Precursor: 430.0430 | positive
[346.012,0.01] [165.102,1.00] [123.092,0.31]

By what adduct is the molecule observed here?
[M+H]+
Formula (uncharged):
C16H20BrN3O4S
Major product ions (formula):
165.102 C9H13N2O+; 123.092 C7H11N2+
Top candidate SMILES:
COc1ccc(S(=O)(=O)NC2(c3noc(C)n3)CCCCC2)cc1Br
MS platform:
Orbitrap ID-X
Energy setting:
15% (normalized)
